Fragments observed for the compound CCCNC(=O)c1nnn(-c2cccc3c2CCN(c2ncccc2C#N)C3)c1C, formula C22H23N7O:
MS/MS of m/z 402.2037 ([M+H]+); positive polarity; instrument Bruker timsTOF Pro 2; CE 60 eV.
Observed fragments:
major (above 30% of base peak)	144.0814 / 143.0735 / 155.0732 / 158.0944 / 156.0802 / 154.0658 / 168.0794
moderate (5-30%)	170.0927 / 184.0762 / 132.0564 [C7H6N3+] / 129.0700 / 128.0626
Collision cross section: 201.8
